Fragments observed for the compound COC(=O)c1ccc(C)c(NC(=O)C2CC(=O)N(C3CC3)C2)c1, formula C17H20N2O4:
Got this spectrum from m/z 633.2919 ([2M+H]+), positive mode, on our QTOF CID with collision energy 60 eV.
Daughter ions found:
70.0652=100 124.0755=13 152.0701=15 166.0877=11 174.0919=42 192.0663=14 202.0857=8 216.0657=63 228.0651=18 228.1027=16 248.0913=30 256.0970=49 285.1233=50 288.1225=12 317.1512=20
